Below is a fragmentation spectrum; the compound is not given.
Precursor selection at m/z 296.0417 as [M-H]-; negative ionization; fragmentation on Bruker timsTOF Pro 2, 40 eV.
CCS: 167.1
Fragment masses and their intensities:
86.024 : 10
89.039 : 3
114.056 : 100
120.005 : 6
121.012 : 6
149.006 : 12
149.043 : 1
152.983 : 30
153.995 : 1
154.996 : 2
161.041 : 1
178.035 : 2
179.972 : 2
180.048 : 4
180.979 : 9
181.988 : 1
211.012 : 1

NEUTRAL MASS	297.0493
PRECURSOR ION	C13H14NO3S2-
FRAGMENTS	180.979 C8H5OS2-, 152.983 C7H5S2-, 149.006 C8H5OS-, 114.056 C5H8NO2-, 86.024 C3H4NO2-
FORMULA	C13H15NO3S2
RDBE	7
GROUPS	carboxylic acid; amide; thioether; thiophene
SMILES	O=C(O)CN(C(=O)C1SCCc2sccc21)C1CC1
